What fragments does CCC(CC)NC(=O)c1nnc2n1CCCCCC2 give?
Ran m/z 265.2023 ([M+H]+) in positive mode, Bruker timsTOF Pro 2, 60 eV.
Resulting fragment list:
96.056 <100> [C4H6N3+] | 83.049 <84> [C5H7O+] | 108.056 <58> [C5H6N3+] | 122.072 <36> [C6H8N3+] | 81.046 <32> | 82.041 <30> [C3H4N3+] | 110.072 <26> [C5H8N3+] | 178.098 <25> [C9H12N3O+] | 95.061 <20> | 78.035 <18> [C5H4N+] | 79.055 <18> | 81.071 <18> [C6H9+] | 80.051 <16> [C5H6N+] | 69.009 <15> | 77.039 <15> | 109.028 <13> [C4H3N3O+] | 91.055 <11> | 136.087 <10> [C7H10N3+] | 150.103 <10> [C8H12N3+] | 120.056 <10> [C6H6N3+]
